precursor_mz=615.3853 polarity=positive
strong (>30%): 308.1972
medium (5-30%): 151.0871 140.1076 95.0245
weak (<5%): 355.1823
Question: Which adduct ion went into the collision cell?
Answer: [2M+H]+
Question: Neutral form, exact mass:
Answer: 307.1896
Question: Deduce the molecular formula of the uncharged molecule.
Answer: C16H25N3O3
Question: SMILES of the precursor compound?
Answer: CC(C)(C)n1cc(C(=O)N2CCCCC2CCC(=O)O)cn1
Question: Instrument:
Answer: Bruker timsTOF Pro 2
Question: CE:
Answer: stepped 20/40/60 eV
Question: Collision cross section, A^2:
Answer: 242.6
